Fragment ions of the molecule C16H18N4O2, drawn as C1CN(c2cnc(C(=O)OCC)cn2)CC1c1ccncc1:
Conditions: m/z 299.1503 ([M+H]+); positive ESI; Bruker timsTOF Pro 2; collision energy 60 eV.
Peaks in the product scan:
**+++ (> 30 %)** 117.0579 [C8H7N+], 130.0657 [C9H8N+], 169.0679
**++ (5–30 %)** 92.0503 [C6H6N+], 120.0813 [C8H10N+], 132.0807 [C9H10N+], 157.0754
Ion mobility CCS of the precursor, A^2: 177.1
